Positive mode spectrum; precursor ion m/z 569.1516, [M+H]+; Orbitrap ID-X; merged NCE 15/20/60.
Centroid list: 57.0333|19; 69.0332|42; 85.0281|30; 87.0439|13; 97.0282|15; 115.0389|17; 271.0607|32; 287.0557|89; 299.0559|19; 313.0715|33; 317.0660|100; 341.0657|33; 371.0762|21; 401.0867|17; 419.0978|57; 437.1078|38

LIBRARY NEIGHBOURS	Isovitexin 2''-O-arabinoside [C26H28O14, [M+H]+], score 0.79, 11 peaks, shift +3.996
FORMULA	C25H28O15
FRAGMENTS	437.1078 C20H21O11+, 419.0978 C20H19O10+, 317.0660 C16H13O7+, 287.0557 C15H11O6+, 69.0332 C4H5O+
CLASS	Organoheterocyclic compounds > Benzopyrans > 1-benzopyrans
NP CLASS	Shikimates and Phenylpropanoids > Xanthones > Plant xanthones
SMILES	COc1cc2c(=O)c3c(O)c(C4OC(COC5OCC(O)(CO)C5O)C(O)C(O)C4O)c(O)cc3oc2cc1O
NAME	Polygalaxanthone III
